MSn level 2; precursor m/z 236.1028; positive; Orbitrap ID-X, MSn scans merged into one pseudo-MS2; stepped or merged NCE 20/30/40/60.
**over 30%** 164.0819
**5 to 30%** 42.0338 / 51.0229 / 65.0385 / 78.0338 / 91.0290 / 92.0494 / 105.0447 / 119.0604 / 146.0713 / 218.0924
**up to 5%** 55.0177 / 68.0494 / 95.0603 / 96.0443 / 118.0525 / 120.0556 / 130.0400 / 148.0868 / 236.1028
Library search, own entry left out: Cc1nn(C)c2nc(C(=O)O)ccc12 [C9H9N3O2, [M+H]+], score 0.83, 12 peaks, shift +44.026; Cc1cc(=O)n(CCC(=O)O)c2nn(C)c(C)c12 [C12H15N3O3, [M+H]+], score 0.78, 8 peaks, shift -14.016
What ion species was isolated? [M+H]+
Mass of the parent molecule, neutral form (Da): 235.0957
What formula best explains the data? C11H13N3O3
Which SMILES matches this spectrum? Cc1cc(=O)n(CCC(=O)O)c2nn(C)cc12
